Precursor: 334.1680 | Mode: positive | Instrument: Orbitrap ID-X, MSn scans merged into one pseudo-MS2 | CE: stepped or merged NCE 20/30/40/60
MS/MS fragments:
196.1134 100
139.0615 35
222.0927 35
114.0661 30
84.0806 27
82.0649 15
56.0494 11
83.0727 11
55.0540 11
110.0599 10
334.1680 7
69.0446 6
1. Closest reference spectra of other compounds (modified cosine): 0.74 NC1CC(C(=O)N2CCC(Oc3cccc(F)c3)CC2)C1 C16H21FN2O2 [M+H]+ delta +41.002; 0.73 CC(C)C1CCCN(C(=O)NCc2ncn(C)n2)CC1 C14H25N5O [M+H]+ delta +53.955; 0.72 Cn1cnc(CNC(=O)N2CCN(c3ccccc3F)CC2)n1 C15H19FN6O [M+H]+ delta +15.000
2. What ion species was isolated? [M+H]+
3. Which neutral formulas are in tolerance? C17H24N3O2P (+0.3 ppm), C11H23F4N5S (-0.9 ppm), C16H20FN5O2 (+1.9 ppm); 16 CHNOPSFCl formulas within 5 ppm
4. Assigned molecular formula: C16H20FN5O2
5. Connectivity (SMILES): Cn1cnc(CNC(=O)N2CCCC2COc2ccc(F)cc2)n1
